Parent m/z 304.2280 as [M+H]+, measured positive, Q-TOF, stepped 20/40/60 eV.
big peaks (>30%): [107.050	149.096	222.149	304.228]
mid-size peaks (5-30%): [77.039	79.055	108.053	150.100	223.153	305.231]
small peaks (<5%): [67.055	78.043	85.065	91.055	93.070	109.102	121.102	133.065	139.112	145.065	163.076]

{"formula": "C19H29NO2", "smiles": "CC(C)Oc1cccc(CNC2CCOC3(CCCC3)C2)c1", "name": "N-{[3-(propan-2-yloxy)phenyl]methyl}-6-oxaspiro[4.5]decan-9-amine"}
